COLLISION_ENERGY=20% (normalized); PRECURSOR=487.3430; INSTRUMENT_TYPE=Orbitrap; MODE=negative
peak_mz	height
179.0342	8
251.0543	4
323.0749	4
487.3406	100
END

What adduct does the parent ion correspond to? [M-H]-. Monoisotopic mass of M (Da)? 488.3502. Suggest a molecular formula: C30H48O5.
